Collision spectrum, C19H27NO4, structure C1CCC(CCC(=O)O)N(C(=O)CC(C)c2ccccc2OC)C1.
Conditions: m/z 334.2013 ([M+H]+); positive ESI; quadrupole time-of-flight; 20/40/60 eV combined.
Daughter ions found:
m/z 77.0385 : 8 (C6H5+); 79.0542 : 12 (C6H7+); 81.0698 : 3 (C6H9+); 91.0544 : 3 (C7H7+); 95.0856 : 3 (C7H11+); 103.0543 : 10 (C8H7+); 105.0700 : 35 (C8H9+); 120.0570 : 5 (C8H8O+); 121.0641 : 3 (C8H9O+); 122.0966 : 3 (C8H12N+); 135.0808 : 99 (C9H11O+); 138.0913 : 3 (C8H12NO+); 140.1074 : 100 (C8H14NO+); 158.1180 : 69 (C8H16NO2+); 334.2020 : 36 (C19H28NO4+)
Collision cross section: 176.0
